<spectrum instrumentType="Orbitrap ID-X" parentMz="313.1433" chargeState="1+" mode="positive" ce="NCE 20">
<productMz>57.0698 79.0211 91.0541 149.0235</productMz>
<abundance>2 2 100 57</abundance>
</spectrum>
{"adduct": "[M+H]+", "formula": "C19H20O4", "diagnostic_ions": "91.0541 = benzyl/tropylium", "class": "Benzenoids > Benzene and substituted derivatives > Benzoic acids and derivatives", "groups": "ester; benzene ring", "smiles": "CCCCOC(=O)c1ccccc1C(=O)OCc1ccccc1", "name": "Benzyl butyl phthalate"}
